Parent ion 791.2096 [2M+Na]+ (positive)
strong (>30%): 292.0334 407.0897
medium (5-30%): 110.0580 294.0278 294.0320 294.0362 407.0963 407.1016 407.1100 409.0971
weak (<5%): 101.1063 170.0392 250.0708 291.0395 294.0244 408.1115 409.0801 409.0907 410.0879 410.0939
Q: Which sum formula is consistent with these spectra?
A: C17H21ClN2O6
Q: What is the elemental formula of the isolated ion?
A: C34H42Cl2N4NaO12+
Q: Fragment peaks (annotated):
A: 110.0580 C4H9NNaO+
Q: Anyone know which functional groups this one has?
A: carboxylic acid, amide, lactam, methoxy, benzene ring, aryl chloride
Q: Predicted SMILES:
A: C1(C(=O)NC(C)(COC)C(=O)O)CC(=O)N(c2cc(Cl)ccc2OC)C1
Q: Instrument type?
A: Bruker timsTOF Pro 2
Q: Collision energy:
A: 60 eV
Q: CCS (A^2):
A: 257.8
